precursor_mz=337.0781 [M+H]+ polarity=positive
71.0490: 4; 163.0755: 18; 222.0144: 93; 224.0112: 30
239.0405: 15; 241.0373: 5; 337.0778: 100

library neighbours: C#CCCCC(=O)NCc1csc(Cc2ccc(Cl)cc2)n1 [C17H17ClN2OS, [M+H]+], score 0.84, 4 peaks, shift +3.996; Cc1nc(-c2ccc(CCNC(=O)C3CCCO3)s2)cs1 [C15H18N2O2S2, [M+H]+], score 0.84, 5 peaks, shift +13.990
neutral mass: 336.0699
candidate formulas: C16H17ClN2O2S (+2.7 ppm), C9H13F5N4O2S (+8.6 ppm), C14H16ClF3N2S (+9.9 ppm); 111 CHNOPSFCl formulas within 10 ppm
formula: C16H17ClN2O2S
smiles: O=C(NCc1csc(Cc2ccc(Cl)cc2)n1)C1CCCO1
instrument: Bruker timsTOF Pro 2
collision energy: 20 eV
ccs: 175.5
